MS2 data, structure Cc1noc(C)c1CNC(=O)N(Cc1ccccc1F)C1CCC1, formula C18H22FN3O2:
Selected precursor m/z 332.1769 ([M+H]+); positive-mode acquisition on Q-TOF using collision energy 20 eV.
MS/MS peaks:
332.1774 201 C18H23FN3O2+
235.1245 680 C13H16FN2O+
223.1247 33 C12H16FN2O+
206.0978 637 C12H13FNO+
180.1183 51 C11H15FN+
178.1032 421 C11H13FN+
153.0667 42 C7H9N2O2+
138.0721 37 C8H9FN+
110.0609 28
109.0455 999 C7H6F+
98.0606 73 C5H8NO+
CCS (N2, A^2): 176.1
